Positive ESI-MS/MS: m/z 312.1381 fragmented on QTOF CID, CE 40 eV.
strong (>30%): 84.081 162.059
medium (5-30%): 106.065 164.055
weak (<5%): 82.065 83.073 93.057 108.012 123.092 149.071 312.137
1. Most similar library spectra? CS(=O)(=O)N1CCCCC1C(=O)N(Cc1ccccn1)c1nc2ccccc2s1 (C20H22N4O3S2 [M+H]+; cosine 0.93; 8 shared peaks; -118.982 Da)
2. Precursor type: [M+H]+
3. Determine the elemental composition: C14H21N3O3S
4. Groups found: amide; sulfonamide; pyridine; piperidine
5. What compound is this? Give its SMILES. CS(=O)(=O)N1CCCCC1C(=O)NCCc1cccnc1
